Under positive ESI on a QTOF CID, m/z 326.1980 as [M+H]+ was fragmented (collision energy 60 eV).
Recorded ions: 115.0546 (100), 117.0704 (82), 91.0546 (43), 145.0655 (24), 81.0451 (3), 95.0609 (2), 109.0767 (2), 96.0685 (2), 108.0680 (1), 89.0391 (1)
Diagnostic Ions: 91.0546 = benzyl/tropylium
Formula: C18H23N5O
Rdbe: 10
Groups: amide, tertiary amine, benzene ring, pyrrolidine
Smiles: CN(C)C1CN(C(=O)c2cccc3c2CCC3)CC1n1ccnn1
Name: (3R,4S)-1-(2,3-dihydro-1H-indene-4-carbonyl)-N,N-dimethyl-4-(1H-1,2,3-triazol-1-yl)pyrrolidin-3-amine
